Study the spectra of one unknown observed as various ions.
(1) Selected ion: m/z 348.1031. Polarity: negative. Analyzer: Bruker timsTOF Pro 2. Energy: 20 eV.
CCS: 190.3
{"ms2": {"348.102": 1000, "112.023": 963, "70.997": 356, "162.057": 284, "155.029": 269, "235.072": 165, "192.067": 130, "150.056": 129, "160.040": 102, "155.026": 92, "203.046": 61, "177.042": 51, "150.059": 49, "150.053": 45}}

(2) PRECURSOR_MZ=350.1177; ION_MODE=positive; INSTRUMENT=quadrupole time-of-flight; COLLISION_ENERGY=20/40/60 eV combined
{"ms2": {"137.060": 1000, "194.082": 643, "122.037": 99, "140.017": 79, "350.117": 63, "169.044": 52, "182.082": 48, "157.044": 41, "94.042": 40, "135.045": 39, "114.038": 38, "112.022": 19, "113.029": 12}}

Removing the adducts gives 349.1104 from 348.1031 as [M-H]-, 349.1104 from 350.1177 as [M+H]+.
Formula	C16H19N3O4S
Fragments	from the [M+H]+ precursor, 194.082 C10H12NO3+, 182.082 C9H12NO3+, 169.044 C7H9N2OS+, 140.017 C6H6NOS+, 137.060 C8H9O2+
Smiles	COc1cc(CNC(=O)c2sc(C)nc2C)ccc1OCC(N)=O
